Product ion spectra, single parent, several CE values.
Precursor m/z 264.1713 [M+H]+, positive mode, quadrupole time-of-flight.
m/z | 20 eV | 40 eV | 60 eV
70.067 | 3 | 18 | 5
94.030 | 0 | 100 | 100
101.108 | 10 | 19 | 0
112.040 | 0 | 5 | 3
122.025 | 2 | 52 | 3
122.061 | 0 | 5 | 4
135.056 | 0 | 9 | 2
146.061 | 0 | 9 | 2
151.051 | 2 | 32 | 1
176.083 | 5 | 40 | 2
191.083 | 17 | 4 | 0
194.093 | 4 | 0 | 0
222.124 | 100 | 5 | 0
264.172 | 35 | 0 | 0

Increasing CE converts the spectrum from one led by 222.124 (C11H16N3O2+) to one led by 94.030 (C5H4NO+).
1. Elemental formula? C14H21N3O2
2. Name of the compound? N-methyl-3-(propan-2-yloxy)-N-(pyrrolidin-3-yl)pyridine-2-carboxamide
3. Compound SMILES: n1cccc(OC(C)C)c1C(=O)N(C)C1CCNC1
